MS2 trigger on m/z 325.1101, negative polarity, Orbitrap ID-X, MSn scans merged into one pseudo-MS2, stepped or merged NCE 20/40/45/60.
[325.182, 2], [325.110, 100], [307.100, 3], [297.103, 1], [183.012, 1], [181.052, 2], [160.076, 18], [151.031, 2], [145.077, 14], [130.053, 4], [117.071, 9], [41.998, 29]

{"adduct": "[M-H]-", "neutral_mass": "326.1186", "candidate_formulas": "C14H19ClF4N2 (+0.3 ppm), C20H14N4O (+1.9 ppm), C13H24Cl2N2O3 (+3.0 ppm), C19H19ClN2O (-3.7 ppm), C16H22O5S (-4.3 ppm); 30 CHNOPSFCl formulas within 5 ppm", "formula": "C19H19ClN2O", "precursor_ion": "C19H18ClN2O-", "fragments": "160.076 C10H10NO-, 145.077 C9H9N2-, 130.053 C8H6N2-, 117.071 C9H9-, 41.998 CNO-", "smiles": "CCC(=NNC(=O)C1CC1c1ccccc1)c1cccc(Cl)c1"}
